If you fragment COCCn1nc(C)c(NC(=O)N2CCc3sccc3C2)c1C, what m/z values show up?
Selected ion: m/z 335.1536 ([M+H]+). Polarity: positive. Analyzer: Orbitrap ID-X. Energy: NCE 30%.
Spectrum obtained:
strong (>30%): 196.1079
medium (5-30%): 164.0818 140.0526 111.0259
weak (<5%): 335.1540
